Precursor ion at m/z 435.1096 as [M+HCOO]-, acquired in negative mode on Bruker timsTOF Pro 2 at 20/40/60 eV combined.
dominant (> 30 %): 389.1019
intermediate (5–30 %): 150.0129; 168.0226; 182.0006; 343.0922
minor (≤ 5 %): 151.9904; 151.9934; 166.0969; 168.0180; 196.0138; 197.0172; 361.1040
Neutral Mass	390.1095
Formula	C18H19ClN4O4
Precursor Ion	C19H20ClN4O6-
Groups	amide, lactam, benzene ring, aryl chloride
Smiles	Cn1cccc1C(=O)NCCNC(=O)CN1C(=O)COc2ccc(Cl)cc21
